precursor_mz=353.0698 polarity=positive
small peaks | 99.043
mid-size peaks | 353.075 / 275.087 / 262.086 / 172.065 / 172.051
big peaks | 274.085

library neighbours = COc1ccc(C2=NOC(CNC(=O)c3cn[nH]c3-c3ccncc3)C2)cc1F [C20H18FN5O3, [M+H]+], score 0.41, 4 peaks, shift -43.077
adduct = [M+H]+
candidate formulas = C17H12N4O3S (-1.4 ppm), C9H11ClF2N8O3 (+4.1 ppm), C14H13FN4O4S (-4.6 ppm), C15H17N2O4PS (-6.1 ppm), C13H18ClFN2O4S (-9.8 ppm); 142 CHNOPSFCl formulas within 10 ppm
formula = C17H12N4O3S
precursor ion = C17H13N4O3S+
groups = sulfone, benzene ring
smiles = CS(=O)(=O)c1ccc(-c2nc(-c3ccc4nccnc4c3)no2)cc1
instrument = Bruker timsTOF Pro 2
collision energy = 40 eV
ccs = 192.4
